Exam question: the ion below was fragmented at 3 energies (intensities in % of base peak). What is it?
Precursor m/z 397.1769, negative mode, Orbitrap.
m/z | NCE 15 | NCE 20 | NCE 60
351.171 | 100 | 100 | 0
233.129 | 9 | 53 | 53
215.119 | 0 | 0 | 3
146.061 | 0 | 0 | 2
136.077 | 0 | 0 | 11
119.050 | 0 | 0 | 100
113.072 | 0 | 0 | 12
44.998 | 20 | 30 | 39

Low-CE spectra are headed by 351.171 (C21H23N2O3-); high-CE spectra are headed by 119.050 (C8H7O-).
Adduct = [M+HCOO]-
Fragments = 351.171 C21H23N2O3-; 233.129 C13H17N2O2-; 136.077 C8H10NO-; 119.050 C8H7O-; 113.072 C5H9N2O-
Formula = C21H24N2O3
Smiles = CC(NC(=O)C1CCCN1C(=O)Cc1ccccc1)c1cccc(O)c1
